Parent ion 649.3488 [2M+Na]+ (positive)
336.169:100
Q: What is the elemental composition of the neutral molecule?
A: C18H23N3O2
Q: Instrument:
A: Bruker timsTOF Pro 2
Q: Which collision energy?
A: 20 eV
Q: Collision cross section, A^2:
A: 260.5
